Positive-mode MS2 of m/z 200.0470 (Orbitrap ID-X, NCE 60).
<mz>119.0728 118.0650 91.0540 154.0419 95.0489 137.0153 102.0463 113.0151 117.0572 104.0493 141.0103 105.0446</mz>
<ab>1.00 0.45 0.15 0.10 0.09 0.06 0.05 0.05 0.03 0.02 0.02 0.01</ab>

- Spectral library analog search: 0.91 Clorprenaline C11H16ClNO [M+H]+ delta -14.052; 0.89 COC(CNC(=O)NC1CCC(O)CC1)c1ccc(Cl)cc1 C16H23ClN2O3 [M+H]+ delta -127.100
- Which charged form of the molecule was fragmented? [M+H]+
- Neutral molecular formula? C9H10ClNO2
- Identify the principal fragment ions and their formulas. 119.0728 C8H9N+; 118.0650 C8H8N+; 91.0540 C7H7+
- For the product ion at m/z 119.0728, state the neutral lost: CH2ClO2
- Notable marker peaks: 91.0540 = benzyl/tropylium
- What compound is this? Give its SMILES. NC(Cc1ccc(Cl)cc1)C(=O)O
- Putative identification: Fenclonine
